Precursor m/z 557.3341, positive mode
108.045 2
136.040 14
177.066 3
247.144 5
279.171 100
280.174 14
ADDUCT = [2M+H]+
NEUTRAL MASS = 278.1630
FORMULA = C15H22N2O3
FRAGMENTS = 279.171 C15H23N2O3+; 247.144 C14H19N2O2+; 136.040 C7H6NO2+
GROUPS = amide, methoxy, pyridine
SMILES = c1(O)cc(C(=O)N2CCCC(COC)CC2)cc(C)n1
INSTRUMENT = Bruker timsTOF Pro 2
COLLISION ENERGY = stepped 20/40/60 eV
CCS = 233.8
